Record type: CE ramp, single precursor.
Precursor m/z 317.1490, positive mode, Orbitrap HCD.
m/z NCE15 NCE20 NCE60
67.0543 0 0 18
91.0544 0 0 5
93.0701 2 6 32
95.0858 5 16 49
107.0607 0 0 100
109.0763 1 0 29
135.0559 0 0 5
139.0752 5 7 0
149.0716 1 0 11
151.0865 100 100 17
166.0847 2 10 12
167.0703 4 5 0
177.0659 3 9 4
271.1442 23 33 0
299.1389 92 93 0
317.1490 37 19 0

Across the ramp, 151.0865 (C8H11N2O+) is the base peak at the low end and 107.0607 (C6H7N2+) at the high end.
Adduct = [M+H]+
Formula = C17H20N2O4
Smiles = CC(=O)Nc1ccc(NC(=O)C2CC(C)=CCC2C(=O)O)cc1
Name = 6-[(4-acetamidophenyl)carbamoyl]-4-methylcyclohex-3-ene-1-carboxylic acid
